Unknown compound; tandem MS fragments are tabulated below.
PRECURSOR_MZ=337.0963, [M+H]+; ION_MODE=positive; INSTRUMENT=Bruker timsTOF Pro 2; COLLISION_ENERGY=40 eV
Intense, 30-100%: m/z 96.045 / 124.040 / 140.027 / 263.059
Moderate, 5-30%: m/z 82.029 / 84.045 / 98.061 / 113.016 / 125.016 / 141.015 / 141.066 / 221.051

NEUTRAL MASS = 336.0877
PRECURSOR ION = C16H18ClN2O4+
FRAGMENTS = 263.059 C13H12ClN2O2+, 140.027 C7H7ClN+, 124.040 C6H6NO2+, 98.061 C5H8NO+, 96.045 C5H6NO+
DIAGNOSTIC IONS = 125.016 = chlorobenzyl
FORMULA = C16H17ClN2O4
RDBE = 9
GROUPS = ester, amide, benzene ring, aryl chloride
NAME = ethyl 2-(4-chlorophenyl)-2-[(2,4-dimethyl-1,3-oxazol-5-yl)formamido]acetate
SMILES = CCOC(=O)C(NC(=O)c1oc(C)nc1C)c1ccc(Cl)cc1
